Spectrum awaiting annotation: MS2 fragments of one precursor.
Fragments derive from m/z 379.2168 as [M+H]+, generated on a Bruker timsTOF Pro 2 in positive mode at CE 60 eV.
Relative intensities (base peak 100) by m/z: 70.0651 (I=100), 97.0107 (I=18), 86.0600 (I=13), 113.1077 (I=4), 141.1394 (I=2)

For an [M+H]+ ion, the uncharged species has mass 379.2168 - 1.0073 = 378.2095 Da.
50 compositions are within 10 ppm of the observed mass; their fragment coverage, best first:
C12H30N10S2 -0.3 ppm, 100%
C19H30N4O2S +1.5 ppm, 100%
C14H31ClN8S +3.8 ppm, 100%
C16H29ClF2N6 -4.0 ppm, 100%
C16H28F2N4O4 +4.4 ppm, 100%
Fragment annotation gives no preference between C19H30N4O2S and C12H30N10S2; C19H30N4O2S is the formula (+1.5 ppm, RDBE 7).
Subformula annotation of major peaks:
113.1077 C6H13N2+, loss of C13H18N2O2S
97.0107 C5H5S+, loss of C14H26N4O2
86.0600 C4H8NO+, loss of C15H23N3OS
70.0651 C4H8N+, loss of C15H23N3O2S; pyrrolinium (proline/pyrrolidine immonium)
ID: CN1CCN(CCCNC(=O)C2CCCN2C(=O)Cc2cccs2)CC1  FORMULA: C19H30N4O2S
